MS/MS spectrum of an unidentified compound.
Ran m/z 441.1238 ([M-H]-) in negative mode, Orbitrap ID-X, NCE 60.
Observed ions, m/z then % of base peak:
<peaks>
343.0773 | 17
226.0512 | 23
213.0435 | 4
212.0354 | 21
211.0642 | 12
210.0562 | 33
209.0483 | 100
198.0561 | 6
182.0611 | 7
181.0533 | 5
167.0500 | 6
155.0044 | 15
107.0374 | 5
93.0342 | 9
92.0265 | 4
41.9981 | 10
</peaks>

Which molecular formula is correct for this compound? C21H22N4O5S. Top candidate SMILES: Cc1nc(COc2ccc(C(=O)Nc3ccc(S(=O)(=O)N(C)C4CC4)cc3)cc2)no1.
